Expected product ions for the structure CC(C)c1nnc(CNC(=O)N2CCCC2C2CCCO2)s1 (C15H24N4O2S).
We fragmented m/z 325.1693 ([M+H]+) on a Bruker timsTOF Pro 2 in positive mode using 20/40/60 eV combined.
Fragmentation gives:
77.039/6.6 <C6H5+>
79.054/10.0 <C6H7+>
124.112/10.0 <C8H14N+>
140.107/37.0 <C8H14NO+>
142.123/100.0 <C8H16NO+>
168.102/25.3 <C9H14NO2+>
184.054/24.0 <C7H10N3OS+>
325.170/13.5 <C15H25N4O2S+>
Collision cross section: 177.4
